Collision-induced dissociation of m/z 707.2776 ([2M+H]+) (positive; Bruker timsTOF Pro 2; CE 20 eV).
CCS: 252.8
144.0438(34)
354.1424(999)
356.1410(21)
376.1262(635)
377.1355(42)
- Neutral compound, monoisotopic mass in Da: 353.1351
- Which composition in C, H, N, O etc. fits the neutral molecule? C17H18F3N3O2
- Which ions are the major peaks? 354.1424 C17H19F3N3O2+, 144.0438 C9H6NO+
- Molecular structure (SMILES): CC(=O)N1CC(NC(=O)c2ccc3[nH]ccc3c2)CCC1C(F)(F)F
